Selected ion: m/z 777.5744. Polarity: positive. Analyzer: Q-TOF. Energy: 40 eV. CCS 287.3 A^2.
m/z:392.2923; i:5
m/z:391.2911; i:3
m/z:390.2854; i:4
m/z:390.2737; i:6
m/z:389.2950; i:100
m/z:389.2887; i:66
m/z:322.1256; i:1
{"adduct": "[2M+H]+", "neutral_mass": "388.2838", "formula": "C22H36N4O2"}
